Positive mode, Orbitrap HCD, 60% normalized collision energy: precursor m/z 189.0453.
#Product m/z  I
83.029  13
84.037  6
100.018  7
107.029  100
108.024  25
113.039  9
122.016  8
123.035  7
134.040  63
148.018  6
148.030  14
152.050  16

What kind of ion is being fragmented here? [M+H-H2O]+
Assigned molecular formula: C10H7FN2O2
Name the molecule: 5-FLUORO-2-(1H-PYRAZOL-1-YL)BENZOIC ACID
Any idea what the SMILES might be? O=C(O)c1cc(F)ccc1-n1cccn1
